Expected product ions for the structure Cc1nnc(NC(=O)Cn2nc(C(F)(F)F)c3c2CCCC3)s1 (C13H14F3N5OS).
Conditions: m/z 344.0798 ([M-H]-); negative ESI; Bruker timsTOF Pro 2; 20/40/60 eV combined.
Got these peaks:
{344.0808, 1.00} {271.0822, 0.62} {229.0604, 0.20} {189.0650, 0.13} {169.0585, 0.05} {159.0567, 0.09} {114.0139, 0.10} {68.9968, 0.02}
